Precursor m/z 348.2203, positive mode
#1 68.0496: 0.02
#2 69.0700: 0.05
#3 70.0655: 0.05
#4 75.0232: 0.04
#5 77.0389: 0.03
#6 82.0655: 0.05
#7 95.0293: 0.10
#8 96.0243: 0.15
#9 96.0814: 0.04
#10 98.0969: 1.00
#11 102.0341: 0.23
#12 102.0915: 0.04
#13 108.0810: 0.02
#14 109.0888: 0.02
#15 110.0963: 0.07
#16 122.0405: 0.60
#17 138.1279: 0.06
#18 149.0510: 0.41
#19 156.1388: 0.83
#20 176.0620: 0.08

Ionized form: [M+H]+
Which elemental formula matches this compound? C18H26FN5O
Formula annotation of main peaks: 176.0620 C9H7FN3+; 156.1388 C9H18NO+; 138.1279 C9H16N+; 122.0405 C7H5FN+; 110.0963 C7H12N+; 102.0341 C7H4N+; 98.0969 C6H12N+; 95.0293 C6H4F+
Top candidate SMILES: CC(O)CN1CCC(CNCc2ccc(-n3cncn3)c(F)c2)CC1
MS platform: Bruker timsTOF Pro 2
Collision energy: 60 eV
Collision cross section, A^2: 175.2
